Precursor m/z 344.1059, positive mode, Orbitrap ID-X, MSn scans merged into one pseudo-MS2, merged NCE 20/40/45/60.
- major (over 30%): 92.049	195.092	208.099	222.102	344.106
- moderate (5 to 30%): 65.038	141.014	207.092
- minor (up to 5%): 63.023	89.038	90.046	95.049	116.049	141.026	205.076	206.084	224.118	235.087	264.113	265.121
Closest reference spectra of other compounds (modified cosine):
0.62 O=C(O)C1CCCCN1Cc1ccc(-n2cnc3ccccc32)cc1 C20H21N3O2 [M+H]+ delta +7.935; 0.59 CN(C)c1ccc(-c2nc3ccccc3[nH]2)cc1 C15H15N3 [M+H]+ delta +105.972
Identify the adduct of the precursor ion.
[M+H]+
Formula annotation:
C17H17N3O3S
Formula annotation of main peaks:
235.087 C15H11N2O+; 222.102 C14H12N3+; 207.092 C14H11N2+; 195.092 C13H11N2+; 89.038 C7H5+
What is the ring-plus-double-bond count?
11
Present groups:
amide, sulfone, benzene ring, imidazole
Inferred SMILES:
CS(=O)(=O)CC(=O)NCc1ccc(-n2cnc3ccccc32)cc1
